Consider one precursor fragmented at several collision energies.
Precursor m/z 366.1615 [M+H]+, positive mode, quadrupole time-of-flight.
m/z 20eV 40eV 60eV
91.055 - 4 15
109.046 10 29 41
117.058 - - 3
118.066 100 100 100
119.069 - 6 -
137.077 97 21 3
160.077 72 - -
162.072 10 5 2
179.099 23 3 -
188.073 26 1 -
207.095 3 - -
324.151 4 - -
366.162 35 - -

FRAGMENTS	179.099 C10H12FN2+, 137.077 C9H10F+, 109.046 C7H6F+, 91.055 C7H7+
FORMULA	C21H20FN3O2
SMILES	O=C(C)N1c2ccccc2CC1c1nc(C(C)(C)c2cccc(F)c2)no1
